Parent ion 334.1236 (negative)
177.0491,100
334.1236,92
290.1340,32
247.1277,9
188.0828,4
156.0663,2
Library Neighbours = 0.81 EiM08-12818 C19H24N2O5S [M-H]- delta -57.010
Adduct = [M-H]-
Neutral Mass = 335.1304
Candidate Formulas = C16H21N3O3S (+1.5 ppm), C11H16F3N7O2 (-2.6 ppm), C17H22NO4P (+6.7 ppm), C11H19F2N7OS (-9.3 ppm), C13H22F5NOS (-10.0 ppm); 58 CHNOPSFCl formulas within 10 ppm
Formula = C16H21N3O3S
Precursor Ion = C16H20N3O3S-
Smiles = CCCC(C)(NC(=O)c1sc2nc(C)nc(C)c2c1C)C(=O)O
Instrument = Bruker timsTOF Pro 2
Collision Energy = 20 eV
Ccs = 185.5
